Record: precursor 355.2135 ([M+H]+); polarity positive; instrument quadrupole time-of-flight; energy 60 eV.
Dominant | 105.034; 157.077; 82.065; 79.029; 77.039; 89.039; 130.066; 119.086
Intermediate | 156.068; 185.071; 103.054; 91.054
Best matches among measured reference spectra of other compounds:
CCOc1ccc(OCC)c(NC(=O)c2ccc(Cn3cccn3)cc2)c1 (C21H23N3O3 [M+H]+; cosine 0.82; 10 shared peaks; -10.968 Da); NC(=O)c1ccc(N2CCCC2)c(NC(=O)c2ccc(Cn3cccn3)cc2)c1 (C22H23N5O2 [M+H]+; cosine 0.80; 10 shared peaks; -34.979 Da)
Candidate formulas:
C20H26N4O2 (+1.8 ppm), C20H34OS2 (+3.2 ppm), C12H30N6O4S (+3.7 ppm), C17H32F2O3S (+6.2 ppm); 41 CHNOPSFCl formulas within 10 ppm
Neutral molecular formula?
C20H26N4O2
Top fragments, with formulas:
157.077 C10H9N2+, 105.034 C7H5O+, 82.065 C5H8N+, 79.029 C4H3N2+, 77.039 C6H5+
Are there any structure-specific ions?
105.034 = benzoyl; 91.054 = benzyl/tropylium; 77.039 = phenyl
Translate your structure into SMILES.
CC(C)C(=O)N1CCC(NC(=O)c2ccc(Cn3cccn3)cc2)CC1
